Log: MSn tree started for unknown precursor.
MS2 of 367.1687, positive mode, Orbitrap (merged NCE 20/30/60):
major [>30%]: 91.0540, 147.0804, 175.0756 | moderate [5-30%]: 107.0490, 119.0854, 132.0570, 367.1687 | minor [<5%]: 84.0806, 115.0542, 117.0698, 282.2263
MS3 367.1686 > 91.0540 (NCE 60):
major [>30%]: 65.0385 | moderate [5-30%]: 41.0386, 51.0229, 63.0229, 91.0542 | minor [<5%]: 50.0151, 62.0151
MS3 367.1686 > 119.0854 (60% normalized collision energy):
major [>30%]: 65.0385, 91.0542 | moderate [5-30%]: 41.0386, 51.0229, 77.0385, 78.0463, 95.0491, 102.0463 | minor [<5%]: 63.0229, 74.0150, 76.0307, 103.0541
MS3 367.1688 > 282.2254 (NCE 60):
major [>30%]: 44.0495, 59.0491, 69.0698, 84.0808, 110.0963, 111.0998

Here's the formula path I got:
C18H27N2O4S+ -(C11H20N2O4S)-> C7H7+
C18H27N2O4S+ -(C9H16N2O4S)-> C9H11+
Which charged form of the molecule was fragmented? [M+H]+. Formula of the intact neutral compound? C18H26N2O4S. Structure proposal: CCS(=O)(=O)N1CCC(NC(=O)C2(c3ccccc3OC)CC2)CC1.
